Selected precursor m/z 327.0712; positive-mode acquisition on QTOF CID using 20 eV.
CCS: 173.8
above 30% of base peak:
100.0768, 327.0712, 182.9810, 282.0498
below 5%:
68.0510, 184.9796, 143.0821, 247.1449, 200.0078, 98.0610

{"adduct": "[M+H]+", "formula": "C14H19BrN2O2", "smiles": "COC1CNC(C(=O)NCc2ccc(Br)cc2C)C1"}
